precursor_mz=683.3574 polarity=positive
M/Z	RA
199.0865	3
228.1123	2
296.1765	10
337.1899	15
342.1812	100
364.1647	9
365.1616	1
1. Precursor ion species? [2M+H]+
2. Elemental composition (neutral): C19H23N3O3
3. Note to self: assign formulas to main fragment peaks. 342.1812 C19H24N3O3+, 296.1765 C18H22N3O+
4. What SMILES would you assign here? Cc1ccc(-c2cc(C(=O)N3CCC(C)(C(=O)O)CC3)n[nH]2)c(C)c1
5. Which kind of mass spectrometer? Bruker timsTOF Pro 2
6. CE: 40 eV
7. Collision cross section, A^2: 266.4
